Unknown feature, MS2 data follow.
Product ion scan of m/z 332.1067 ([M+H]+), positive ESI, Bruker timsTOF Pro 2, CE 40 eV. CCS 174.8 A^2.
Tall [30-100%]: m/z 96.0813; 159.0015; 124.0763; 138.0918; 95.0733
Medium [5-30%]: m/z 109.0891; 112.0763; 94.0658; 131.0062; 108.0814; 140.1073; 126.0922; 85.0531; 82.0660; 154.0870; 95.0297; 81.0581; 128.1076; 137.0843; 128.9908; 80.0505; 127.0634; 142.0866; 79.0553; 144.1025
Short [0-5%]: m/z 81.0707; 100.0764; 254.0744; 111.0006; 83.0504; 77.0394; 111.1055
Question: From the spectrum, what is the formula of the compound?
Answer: C15H19ClFNO4
Question: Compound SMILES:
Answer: c1(OCC(=O)N2CCC(O)(COC)CC2)ccc(F)cc1Cl
Question: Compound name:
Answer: 2-(2-chloro-4-fluorophenoxy)-1-[4-hydroxy-4-(methoxymethyl)piperidin-1-yl]ethan-1-one
